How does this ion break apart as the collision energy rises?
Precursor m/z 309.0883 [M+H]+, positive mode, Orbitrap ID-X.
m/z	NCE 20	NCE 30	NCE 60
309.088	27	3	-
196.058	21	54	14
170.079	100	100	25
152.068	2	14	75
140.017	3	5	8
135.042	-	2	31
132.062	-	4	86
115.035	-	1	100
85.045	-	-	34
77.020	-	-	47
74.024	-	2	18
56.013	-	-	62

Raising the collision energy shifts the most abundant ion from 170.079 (C6H11F3NO+) to 115.035 (C6H5F2+).
- Fragment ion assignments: 196.058 C7H9F3NO2+, 170.079 C6H11F3NO+, 152.068 C6H9F3N+, 135.042 C6H6F3+, 132.062 C6H8F2N+, 115.035 C6H5F2+, 77.020 C3H3F2+, 56.013 C2H2NO+
- Formula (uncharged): C12H15F3N2O2S
- Resolved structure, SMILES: Cc1cscc1NC(=O)N1CCC(O)(C(F)(F)F)CC1
